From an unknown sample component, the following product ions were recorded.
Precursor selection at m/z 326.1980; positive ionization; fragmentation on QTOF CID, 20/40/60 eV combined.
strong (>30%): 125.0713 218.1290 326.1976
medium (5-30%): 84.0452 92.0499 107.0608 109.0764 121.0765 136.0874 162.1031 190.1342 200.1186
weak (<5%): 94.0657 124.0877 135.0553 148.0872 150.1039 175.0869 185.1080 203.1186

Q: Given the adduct [M+H]+, what is the neutral mass? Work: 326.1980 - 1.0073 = 325.1907 Da.
Formula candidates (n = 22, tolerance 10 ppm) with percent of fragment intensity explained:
C18H23N5O +1.4 ppm, 60%
C15H24FN5O2 -2.1 ppm, 58%
C16H28N3O2P -3.7 ppm, 55%
Chosen: C18H23N5O. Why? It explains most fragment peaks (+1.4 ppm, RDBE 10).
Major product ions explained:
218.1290 C12H16N3O+, loss of C6H8N2
200.1186 C12H14N3+, loss of C6H10N2O
190.1342 C11H16N3+, loss of C7H8N2O
162.1031 C9H12N3+, loss of C9H12N2O
125.0713 C6H9N2O+, loss of C12H15N3
109.0764 C6H9N2+, loss of C12H15N3O
107.0608 C6H7N2+, loss of C12H17N3O
92.0499 C6H6N+, loss of C12H18N4O
84.0452 C4H6NO+, loss of C14H18N4
Bond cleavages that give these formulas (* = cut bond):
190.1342 *C1CCCN(c2cc(C)nc(C)n2)C1
125.0713 *NC(=O)C1CCCN(*)C1
92.0499 *c1cccc(C)n1
Compound: Cc1cccc(NC(=O)C2CCCN(c3cc(C)nc(C)n3)C2)n1; Formula: C18H23N5O
